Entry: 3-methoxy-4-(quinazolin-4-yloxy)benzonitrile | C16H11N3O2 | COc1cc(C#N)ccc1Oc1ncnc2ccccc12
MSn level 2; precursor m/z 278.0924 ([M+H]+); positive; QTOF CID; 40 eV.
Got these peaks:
> 30 %: 119.0368 [C7H5NO+]
5–30 %: 91.0417 [C6H5N+], 92.0258, 92.0497 [C6H6N+], 102.0341 [C7H4N+], 130.0306 [C8H4NO+], 130.0528 [C8H6N2+], 159.0556, 234.0662 [C14H8N3O+], 235.0743, 236.0583 [C14H8N2O2+], 246.0663 [C15H8N3O+], 262.0608 [C15H8N3O2+], 263.0688 [C15H9N3O2+], 278.0925 [C16H12N3O2+]
≤ 5 %: 65.0386, 104.0491 [C7H6N+], 117.0211 [C7H3NO+], 132.0444 [C8H6NO+], 147.0555 [C8H7N2O+]
